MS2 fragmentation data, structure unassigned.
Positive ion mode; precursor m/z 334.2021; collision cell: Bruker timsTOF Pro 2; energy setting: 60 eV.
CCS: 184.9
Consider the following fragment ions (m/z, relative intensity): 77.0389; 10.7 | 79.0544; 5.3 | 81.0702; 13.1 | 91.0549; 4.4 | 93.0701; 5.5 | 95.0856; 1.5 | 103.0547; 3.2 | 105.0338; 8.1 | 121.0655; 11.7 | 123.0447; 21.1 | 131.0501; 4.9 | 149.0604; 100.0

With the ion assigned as [M+H]+, the free molecule has mass 334.2021 - 1.0073 = 333.1948.
There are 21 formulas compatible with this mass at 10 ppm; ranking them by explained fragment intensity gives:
C19H27NO4 +2.4 ppm, 100%
C10H26F3N7S +7.7 ppm, 64%
C12H27N7O2S +0.4 ppm, 39%
C13H28N5O3P +5.5 ppm, 39%
C12H24FN7O3 +7.1 ppm, 39%
Chosen: C19H27NO4. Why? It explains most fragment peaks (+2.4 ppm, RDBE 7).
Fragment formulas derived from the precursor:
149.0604 C9H9O2+, loss of C10H19NO2
123.0447 C7H7O2+, loss of C12H21NO2
121.0655 C8H9O+, loss of C11H19NO3
105.0338 C7H5O+, loss of C12H23NO3
93.0701 C7H9+, loss of C12H19NO4
81.0702 C6H9+, loss of C13H19NO4
77.0389 C6H5+, loss of C13H23NO4; phenyl
Parts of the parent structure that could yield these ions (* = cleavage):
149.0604 *Cc1ccc2c(c1)OCCO2
Identified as CC(C)CC1OCCCC1NC(=O)Cc1ccc2c(c1)OCCO2 (molecular formula C19H27NO4).
